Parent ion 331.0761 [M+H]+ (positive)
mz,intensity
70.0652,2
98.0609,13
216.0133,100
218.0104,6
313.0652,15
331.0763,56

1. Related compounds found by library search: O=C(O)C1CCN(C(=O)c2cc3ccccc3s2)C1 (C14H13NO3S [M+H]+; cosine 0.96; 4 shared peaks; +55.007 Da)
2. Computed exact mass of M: 330.0686
3. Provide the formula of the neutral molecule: C13H15FN2O5S
4. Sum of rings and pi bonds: 7
5. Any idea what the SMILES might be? CNS(=O)(=O)c1cc(C(=O)N2CCC(C(=O)O)C2)ccc1F
6. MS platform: Bruker timsTOF Pro 2
7. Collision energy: 20 eV
8. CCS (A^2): 174.5
